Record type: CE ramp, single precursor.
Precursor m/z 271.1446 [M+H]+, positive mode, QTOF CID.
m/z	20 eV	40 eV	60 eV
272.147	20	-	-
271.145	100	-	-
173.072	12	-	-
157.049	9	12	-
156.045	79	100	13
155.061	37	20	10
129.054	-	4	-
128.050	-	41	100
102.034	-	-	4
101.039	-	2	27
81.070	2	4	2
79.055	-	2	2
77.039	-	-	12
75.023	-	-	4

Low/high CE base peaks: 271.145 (C16H19N2O2+) / 128.050 (C9H6N+).
Q: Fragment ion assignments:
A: 173.072 C10H9N2O+, 156.045 C10H6NO+, 155.061 C10H7N2+, 128.050 C9H6N+, 77.039 C6H5+
Q: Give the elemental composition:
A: C16H18N2O2
Q: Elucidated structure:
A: O=C(NC1CCC(O)CC1)c1cccc2cccnc12
